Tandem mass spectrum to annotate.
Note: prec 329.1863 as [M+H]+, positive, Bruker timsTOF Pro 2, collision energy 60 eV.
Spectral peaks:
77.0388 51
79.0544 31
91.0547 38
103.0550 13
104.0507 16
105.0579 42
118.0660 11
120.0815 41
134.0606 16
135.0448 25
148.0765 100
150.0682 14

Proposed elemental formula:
C19H24N2O3
Structure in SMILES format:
COc1ccc(OC)c(CCNC(=O)c2ccc(N(C)C)cc2)c1
Compound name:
N-[2-(2,5-dimethoxyphenyl)ethyl]-4-(dimethylamino)benzamide
